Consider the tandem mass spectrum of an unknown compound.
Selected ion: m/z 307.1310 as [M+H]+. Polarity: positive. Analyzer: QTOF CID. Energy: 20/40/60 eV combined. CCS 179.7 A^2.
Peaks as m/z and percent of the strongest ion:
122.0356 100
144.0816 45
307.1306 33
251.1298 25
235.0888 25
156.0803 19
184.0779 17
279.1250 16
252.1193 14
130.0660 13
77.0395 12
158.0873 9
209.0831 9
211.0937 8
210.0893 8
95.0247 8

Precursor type [M+H]+; M(neutral) = 307.1310 - 1.0073 = 306.1237 Da.
Tolerance 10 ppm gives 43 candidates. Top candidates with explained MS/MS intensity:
C13H15FN6O2 -1.1 ppm, 93%
C16H14N6O +2.7 ppm, 90%
C14H19N4O2P -2.7 ppm, 90%
C15H18N2O5 +7.0 ppm, 83%
C13H18N6OS -8.4 ppm, 82%
Rather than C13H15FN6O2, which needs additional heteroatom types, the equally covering C16H14N6O is selected (+2.7 ppm, RDBE 13).
Fragment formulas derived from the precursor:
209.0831 C12H9N4+, loss of C4H6N2O
122.0356 C5H4N3O+, loss of C11H11N3
77.0395 C6H5+, loss of C10H10N6O; phenyl
Likely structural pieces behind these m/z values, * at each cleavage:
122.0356 *C(=O)Nc1cncnc1
77.0395 *c1ccccc1
Solution: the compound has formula C16H14N6O and SMILES c1(C(=O)Nc2cncnc2)nnn(-c2ccccc2)c1C1CC1.
Exact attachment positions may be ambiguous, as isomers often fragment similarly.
